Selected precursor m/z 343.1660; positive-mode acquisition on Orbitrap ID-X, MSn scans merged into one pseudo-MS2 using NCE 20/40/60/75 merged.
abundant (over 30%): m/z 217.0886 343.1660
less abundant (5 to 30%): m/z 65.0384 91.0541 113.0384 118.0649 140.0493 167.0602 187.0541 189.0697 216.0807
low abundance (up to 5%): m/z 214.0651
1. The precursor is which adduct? [M+H]+
2. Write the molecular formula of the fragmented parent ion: C20H19N6+
3. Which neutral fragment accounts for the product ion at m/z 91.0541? C13H12N6
4. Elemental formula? C20H18N6
5. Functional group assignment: benzene ring
6. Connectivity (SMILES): Cc1ccc(-c2nc3c(N)nnc(N)c3nc2-c2ccc(C)cc2)cc1
